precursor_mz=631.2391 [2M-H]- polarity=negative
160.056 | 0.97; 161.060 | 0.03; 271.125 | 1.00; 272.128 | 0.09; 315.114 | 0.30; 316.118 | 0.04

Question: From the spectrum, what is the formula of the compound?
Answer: C17H17FN2O3
Question: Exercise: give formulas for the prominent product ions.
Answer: 271.125 C16H16FN2O-, 160.056 C10H7FN-
Question: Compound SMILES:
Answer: O=C(O)C1CCCN(C(=O)c2cc3ccc(F)cc3nc2C)C1
Question: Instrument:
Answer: Bruker timsTOF Pro 2
Question: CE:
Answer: 60 eV
Question: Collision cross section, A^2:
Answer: 235.6
